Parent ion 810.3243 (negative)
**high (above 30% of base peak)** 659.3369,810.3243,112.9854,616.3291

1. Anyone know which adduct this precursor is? [M+Cl]-
2. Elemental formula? C40H53N7O5S2
3. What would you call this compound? Cobicistat
4. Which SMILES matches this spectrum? CC(C)c1nc(CN(C)C(=O)NC(CCN2CCOCC2)C(=O)NC(CCC(Cc2ccccc2)NC(=O)OCc2cncs2)Cc2ccccc2)cs1
5. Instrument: Orbitrap ID-X
6. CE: NCE 20
